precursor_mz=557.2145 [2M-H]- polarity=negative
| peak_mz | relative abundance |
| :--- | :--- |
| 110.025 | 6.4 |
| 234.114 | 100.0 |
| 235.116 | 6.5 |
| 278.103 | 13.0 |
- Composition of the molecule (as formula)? C14H17NO5
- Structural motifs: carboxylic acid, amide, furan
- Proposed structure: O=C(O)c1ccc(C(=O)NC2CCCC3OCCC23)o1
- MS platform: Bruker timsTOF Pro 2
- CE: 40 eV
- CCS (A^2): 237.3
